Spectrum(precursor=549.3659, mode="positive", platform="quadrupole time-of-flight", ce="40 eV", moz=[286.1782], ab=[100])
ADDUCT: [2M+Na]+
FORMULA: C16H25NO2
FRAGMENTS: 286.1782 C16H25NNaO2+
